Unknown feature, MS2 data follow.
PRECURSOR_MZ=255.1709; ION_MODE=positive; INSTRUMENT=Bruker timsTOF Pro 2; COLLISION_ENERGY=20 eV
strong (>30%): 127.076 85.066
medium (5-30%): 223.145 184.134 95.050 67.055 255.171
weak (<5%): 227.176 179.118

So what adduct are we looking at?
[M+H]+
Molecular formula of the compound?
C13H22N2O3
Canonical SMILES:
COCCC1(C(=O)N2CCCNC(=O)C2C)CC1
